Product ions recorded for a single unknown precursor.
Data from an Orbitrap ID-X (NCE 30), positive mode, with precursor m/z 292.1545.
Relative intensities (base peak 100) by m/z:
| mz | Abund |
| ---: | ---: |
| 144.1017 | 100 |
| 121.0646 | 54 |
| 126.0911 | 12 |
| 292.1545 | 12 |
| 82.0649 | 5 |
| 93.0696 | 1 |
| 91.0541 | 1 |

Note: [M+H]+ assumed; M = 292.1545 - 1.0073 = 291.1472 Da.
For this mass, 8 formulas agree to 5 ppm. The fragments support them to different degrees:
C16H21NO4 +0.6 ppm, 100%
C9H21N7O2S -1.8 ppm, 100%
C13H22FNO5 -3.4 ppm, 68%
C10H22N5O3P +4.1 ppm, 100%
Parsimony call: C16H21NO4 (+0.6 ppm, RDBE 7) beats C9H21N7O2S, which covers the fragments equally but needs more heteroatom kinds.
Explaining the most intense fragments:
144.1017 C7H14NO2+, loss of C9H8O2
126.0911 C7H12NO+, loss of C9H10O3
121.0646 C8H9O+, loss of C8H13NO3
82.0649 C5H8N+, loss of C11H14O4
Record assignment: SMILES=COc1ccccc1CC(=O)N1CCC(CC(=O)O)CC1; formula=C16H21NO4
